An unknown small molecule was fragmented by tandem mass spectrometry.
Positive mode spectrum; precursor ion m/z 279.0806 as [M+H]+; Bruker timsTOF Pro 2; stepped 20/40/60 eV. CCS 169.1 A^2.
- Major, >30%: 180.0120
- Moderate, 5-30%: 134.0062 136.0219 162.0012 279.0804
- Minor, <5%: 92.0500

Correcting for [M+H]+, the parent compound comes out at 279.0806 - 1.0073 = 278.0733 Da.
Q: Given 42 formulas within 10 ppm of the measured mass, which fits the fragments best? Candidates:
C7H13F3N2O6 +2.7 ppm, 87%
C13H14N2O3S +2.9 ppm, 100%
C7H15N6O2PS +6.6 ppm, 100%
Rather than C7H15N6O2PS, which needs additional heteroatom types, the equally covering C13H14N2O3S is selected (+2.9 ppm, RDBE 8).
Annotated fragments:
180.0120 C8H6NO2S+, loss of C5H9NO
162.0012 C8H4NOS+, loss of C5H11NO2
136.0219 C7H6NS+, loss of C6H9NO3
134.0062 C7H4NS+, loss of C6H11NO3
Interpreted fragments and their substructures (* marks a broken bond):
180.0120 *OC(=O)c1cnc2ccsc2c1
162.0012 *C(=O)c1cnc2ccsc2c1
136.0219 *c1cnc2ccsc2c1
134.0062 *c1cnc2ccsc2c1
Pretty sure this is CC(C)NC(=O)COC(=O)c1cnc2ccsc2c1 - formula checks out as C13H14N2O3S.
Exact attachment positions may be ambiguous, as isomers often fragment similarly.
